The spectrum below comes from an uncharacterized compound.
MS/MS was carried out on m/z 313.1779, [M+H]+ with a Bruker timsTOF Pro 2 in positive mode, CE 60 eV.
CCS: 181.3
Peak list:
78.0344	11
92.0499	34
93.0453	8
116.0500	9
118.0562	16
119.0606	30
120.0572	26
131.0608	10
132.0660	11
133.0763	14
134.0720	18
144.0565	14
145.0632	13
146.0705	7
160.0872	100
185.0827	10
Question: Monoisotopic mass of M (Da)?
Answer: 312.1699
Question: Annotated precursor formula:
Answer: C16H21N6O+
Question: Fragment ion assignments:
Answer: 160.0872 C9H10N3+, 144.0565 C8H6N3+, 134.0720 C7H8N3+, 120.0572 C6H6N3+, 92.0499 C6H6N+
Question: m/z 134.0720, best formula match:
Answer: C7H8N3+
Question: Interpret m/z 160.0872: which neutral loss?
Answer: C7H11N3O
Question: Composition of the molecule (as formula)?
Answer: C16H20N6O
Question: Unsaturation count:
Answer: 10
Question: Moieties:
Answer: amide, pyridine, pyrazole
Question: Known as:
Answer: 1,3,6-trimethyl-N-[1-(propan-2-yl)-1H-pyrazol-5-yl]-1H-pyrazolo[3,4-b]pyridine-4-carboxamide
Question: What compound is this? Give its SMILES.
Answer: Cc1cc(C(=O)Nc2ccnn2C(C)C)c2c(C)nn(C)c2n1
